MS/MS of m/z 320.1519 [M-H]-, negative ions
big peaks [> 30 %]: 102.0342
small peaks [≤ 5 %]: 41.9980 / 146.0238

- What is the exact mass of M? 321.1590
- Neutral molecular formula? C18H19N5O
- Main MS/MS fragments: 41.9980 CNO-
- SMILES: c1(C#N)ccc(C(=O)NCC2CCN(c3ncccn3)CC2)cc1
- Which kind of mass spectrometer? Orbitrap ID-X
- Collision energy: NCE 60%
